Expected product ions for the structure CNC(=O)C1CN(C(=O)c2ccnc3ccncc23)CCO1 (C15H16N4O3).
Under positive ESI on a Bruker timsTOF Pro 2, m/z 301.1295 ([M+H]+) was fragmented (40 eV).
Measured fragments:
<mz>75.0236</mz><i>0.02</i>; <mz>102.0344</mz><i>0.09</i>; <mz>129.0452</mz><i>1.00</i> (C8H5N2+); <mz>131.0606</mz><i>0.04</i> (C8H7N2+); <mz>157.0400</mz><i>0.67</i> (C9H5N2O+); <mz>159.0558</mz><i>0.09</i> (C9H7N2O+); <mz>242.0930</mz><i>0.05</i> (C13H12N3O2+); <mz>301.1303</mz><i>0.03</i> (C15H17N4O3+)
